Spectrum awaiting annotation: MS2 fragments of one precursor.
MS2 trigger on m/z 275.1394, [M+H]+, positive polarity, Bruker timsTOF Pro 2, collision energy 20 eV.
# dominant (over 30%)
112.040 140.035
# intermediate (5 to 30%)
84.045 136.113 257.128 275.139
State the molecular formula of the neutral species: C15H18N2O3
Structural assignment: CC(C)c1ccc(NC(=O)CN2C(=O)CCC2=O)cc1
